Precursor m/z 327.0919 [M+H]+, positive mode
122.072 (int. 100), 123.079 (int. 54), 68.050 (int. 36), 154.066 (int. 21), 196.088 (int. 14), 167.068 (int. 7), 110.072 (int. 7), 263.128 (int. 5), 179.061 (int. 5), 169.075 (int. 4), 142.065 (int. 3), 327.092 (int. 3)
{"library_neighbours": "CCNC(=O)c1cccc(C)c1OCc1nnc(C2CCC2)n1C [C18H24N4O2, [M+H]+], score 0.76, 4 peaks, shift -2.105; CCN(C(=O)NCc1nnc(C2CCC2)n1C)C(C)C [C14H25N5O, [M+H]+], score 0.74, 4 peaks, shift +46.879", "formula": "C16H14N4O2S", "fragments": "263.128 C16H15N4+; 154.066 C11H8N+; 142.065 C10H8N+; 122.072 C6H8N3+; 110.072 C5H8N3+", "rdbe": "12", "smiles": "O=S1(=O)c2cccc3cccc(c23)N1Cc1nc(C2CC2)n[nH]1", "instrument": "Bruker timsTOF Pro 2", "collision_energy": "40 eV", "ccs": "172.7"}
